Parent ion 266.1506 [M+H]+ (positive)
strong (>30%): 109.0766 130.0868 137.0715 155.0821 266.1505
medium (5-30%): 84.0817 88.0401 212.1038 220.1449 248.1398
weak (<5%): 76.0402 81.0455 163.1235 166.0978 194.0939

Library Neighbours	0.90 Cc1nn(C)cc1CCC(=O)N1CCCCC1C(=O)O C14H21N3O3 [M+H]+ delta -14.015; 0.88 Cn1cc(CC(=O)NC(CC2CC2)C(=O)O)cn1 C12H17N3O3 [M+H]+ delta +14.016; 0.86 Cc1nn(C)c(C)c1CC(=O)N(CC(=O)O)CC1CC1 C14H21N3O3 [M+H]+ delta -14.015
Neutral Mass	265.1426
Candidate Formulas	C10H20FN3O4 (-1.7 ppm), C13H19N3O3 (+2.6 ppm), C11H21F2N3S (+3.4 ppm), C12H24ClNO3 (-4.3 ppm); 10 CHNOPSFCl formulas within 10 ppm
Formula	C13H19N3O3
Fragments	248.1398 C13H18N3O2+; 137.0715 C7H9N2O+; 130.0868 C6H12NO2+; 109.0766 C6H9N2+; 84.0817 C5H10N+
Neutral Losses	H2O (water) to 248.1398
Name	2-[N-cyclobutyl-2-(1-ethyl-1H-pyrazol-3-yl)acetamido]acetic acid
Smiles	CCn1ccc(CC(=O)N(CC(=O)O)C2CCC2)n1
Instrument	Bruker timsTOF Pro 2
Collision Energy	20 eV
Ccs	162.0
